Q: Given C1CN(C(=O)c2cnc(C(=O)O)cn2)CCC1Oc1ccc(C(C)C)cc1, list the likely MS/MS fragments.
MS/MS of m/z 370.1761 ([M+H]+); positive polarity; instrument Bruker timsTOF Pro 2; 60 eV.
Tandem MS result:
- Abundant (above 30% of base peak): 123.019 [C5H3N2O2+] 95.025 [C4H3N2O+]
- Less abundant (5-30%): 151.014 [C6H3N2O3+] 110.060 [C6H8NO+] 109.040 [C5H5N2O+] 82.066 [C5H8N+] 81.046 [C4H5N2+] 79.030 [C4H3N2+] 67.030
- Low abundance (below 5%): 136.052 [C6H6N3O+] 121.076 97.040 [C4H5N2O+] 91.055 [C7H7+] 84.082 [C5H10N+] 80.050 [C5H6N+] 68.050 [C4H6N+]
Collision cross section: 200.1
